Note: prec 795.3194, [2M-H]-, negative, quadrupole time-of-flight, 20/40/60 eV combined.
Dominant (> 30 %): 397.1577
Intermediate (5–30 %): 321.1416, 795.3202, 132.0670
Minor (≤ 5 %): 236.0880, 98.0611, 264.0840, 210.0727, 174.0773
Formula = C22H23FN2O4
Fragments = 236.0880 C16H11FN-, 132.0670 C5H10NO3-
Smiles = COCC(C)(NC(=O)CCc1c(-c2ccc(F)cc2)[nH]c2ccccc12)C(=O)O
